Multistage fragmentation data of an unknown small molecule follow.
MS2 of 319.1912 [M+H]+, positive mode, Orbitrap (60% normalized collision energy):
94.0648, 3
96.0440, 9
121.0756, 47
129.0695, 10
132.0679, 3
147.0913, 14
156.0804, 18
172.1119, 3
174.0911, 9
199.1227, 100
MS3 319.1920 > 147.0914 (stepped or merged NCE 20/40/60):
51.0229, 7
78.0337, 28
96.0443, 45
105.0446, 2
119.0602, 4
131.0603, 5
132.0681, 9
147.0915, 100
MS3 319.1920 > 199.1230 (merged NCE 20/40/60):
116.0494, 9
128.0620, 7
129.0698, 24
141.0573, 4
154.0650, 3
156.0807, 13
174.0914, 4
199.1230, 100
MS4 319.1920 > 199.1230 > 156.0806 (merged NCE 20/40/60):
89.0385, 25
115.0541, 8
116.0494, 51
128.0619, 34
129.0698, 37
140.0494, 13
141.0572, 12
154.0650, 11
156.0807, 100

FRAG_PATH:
C20H23N4+ -(C11H12N2)-> C9H11N2+
C20H23N4+ -(C7H8N2)-> C13H15N2+ -(C2H5N)-> C11H10N+
{"formula": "C20H22N4", "smiles": "Cc1ccc2cc(C)c(N3CCN(c4ccccn4)CC3)nc2c1", "name": "3,7-dimethyl-2-[4-(2-pyridinyl)-1-piperazinyl]quinoline"}
